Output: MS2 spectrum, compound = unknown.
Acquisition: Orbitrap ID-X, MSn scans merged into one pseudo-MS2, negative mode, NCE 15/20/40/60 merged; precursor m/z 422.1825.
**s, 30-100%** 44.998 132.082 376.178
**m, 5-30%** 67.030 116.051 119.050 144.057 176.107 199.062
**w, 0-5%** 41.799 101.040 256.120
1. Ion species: [M+HCOO]-
2. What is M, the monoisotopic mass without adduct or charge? 377.1852
3. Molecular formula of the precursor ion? C22H24N5O4-
4. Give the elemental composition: C21H23N5O2
5. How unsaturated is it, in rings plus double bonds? 13
6. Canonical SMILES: N(Cc1ccc(-n2ccnc2)nc1)C(=O)N1CC(C)OC(c2ccccc2)C1
